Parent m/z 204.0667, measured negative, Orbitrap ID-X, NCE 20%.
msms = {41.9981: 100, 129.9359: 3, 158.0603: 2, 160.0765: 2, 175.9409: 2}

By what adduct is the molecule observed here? [M-H]-
Possible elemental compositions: C11H11NO3 (+0.4 ppm), C9H13F2NS (+1.5 ppm), C6H12ClN5O (+4.6 ppm)
Which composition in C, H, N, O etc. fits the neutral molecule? C11H11NO3
Are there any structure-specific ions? 41.9981 = cyanate
Ring/double-bond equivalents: 7
Q: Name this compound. 5-oxo-3-phenylpyrrolidine-3-carboxylic acid
Can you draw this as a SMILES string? c1ccccc1C1(C(=O)O)CNC(=O)C1
